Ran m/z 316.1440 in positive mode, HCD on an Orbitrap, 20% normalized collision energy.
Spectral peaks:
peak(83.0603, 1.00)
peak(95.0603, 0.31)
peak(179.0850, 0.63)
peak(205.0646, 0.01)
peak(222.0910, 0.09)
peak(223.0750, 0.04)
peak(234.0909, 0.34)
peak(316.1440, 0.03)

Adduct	[M+H]+
Fragments	234.0909 C8H16N3O3S+; 179.0850 C6H15N2O2S+; 83.0603 C4H7N2+
Formula	C12H21N5O3S
Smiles	Cc1[nH]ncc1CNC(=O)N1CCCN(S(C)(=O)=O)CC1
Name	4-methanesulfonyl-N-[(3-methyl-1H-pyrazol-4-yl)methyl]-1,4-diazepane-1-carboxamide
